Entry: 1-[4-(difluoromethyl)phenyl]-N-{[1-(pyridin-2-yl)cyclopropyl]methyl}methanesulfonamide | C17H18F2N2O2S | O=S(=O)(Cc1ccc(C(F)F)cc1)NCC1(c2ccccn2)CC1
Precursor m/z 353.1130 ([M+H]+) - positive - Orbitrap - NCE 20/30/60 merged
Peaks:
strong (>30%): 91.054 [C7H7+] 117.057 [C8H7N+] 132.081 [C9H10N+] 141.051 [C8H7F2+]
medium (5-30%): 353.113 [C17H19F2N2O2S+]
weak (<5%): 121.045 [C8H6F+] 176.094 195.058 [C9H11N2OS+]
